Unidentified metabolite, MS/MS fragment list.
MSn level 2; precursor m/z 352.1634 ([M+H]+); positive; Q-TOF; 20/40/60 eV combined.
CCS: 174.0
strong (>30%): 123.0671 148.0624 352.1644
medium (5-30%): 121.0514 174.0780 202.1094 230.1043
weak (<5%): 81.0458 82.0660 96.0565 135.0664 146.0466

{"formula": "C16H17N9O", "smiles": "Cn1ccc(-c2noc(C3CCN(c4ccc5nncn5n4)CC3)n2)n1"}
